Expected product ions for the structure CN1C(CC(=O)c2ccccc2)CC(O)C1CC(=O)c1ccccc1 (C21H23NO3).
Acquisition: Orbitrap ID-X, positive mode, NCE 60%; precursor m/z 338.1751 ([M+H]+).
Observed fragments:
major: 98.060 [C5H8NO+], 105.033 [C7H5O+]
moderate: 70.065 [C4H8N+], 91.054 [C7H7+], 200.107 [C13H14NO+]
minor: 94.065 [C6H8N+], 95.049 [C6H7O+], 108.044 [C6H6NO+], 182.096 [C13H12N+]
